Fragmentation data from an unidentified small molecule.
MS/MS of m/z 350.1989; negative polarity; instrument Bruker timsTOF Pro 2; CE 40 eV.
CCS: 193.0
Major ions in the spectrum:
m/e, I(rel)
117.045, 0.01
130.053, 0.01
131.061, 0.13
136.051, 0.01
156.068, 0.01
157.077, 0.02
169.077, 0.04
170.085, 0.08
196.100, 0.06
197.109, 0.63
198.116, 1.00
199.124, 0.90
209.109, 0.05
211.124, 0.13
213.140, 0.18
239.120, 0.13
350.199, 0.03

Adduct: [M-H]-
Formula: C20H25N5O
Smiles: Cc1c(NC(=O)Cn2c(C3CCCCC3)nc3ccccc32)cnn1C
